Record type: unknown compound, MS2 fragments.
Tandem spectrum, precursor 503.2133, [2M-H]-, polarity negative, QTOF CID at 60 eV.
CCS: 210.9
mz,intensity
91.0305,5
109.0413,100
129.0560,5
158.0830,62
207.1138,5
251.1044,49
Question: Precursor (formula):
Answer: C24H31N4O8-
Question: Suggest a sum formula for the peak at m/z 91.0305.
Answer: C5H3N2-
Question: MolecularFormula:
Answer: C12H16N2O4
Question: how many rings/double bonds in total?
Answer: 6
Question: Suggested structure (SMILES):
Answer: O=C(NCC1(C(=O)O)CCOCC1)c1ccc[nH]1
